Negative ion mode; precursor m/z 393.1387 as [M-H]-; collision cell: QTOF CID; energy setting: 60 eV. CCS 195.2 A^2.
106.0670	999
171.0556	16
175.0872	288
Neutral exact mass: 394.1463
Composition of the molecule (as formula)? C21H22N4O2S
Q: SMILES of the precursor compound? Cc1cccc(NC(=O)C2CSCN2C(=O)Cc2cn3cccc(C)c3n2)c1
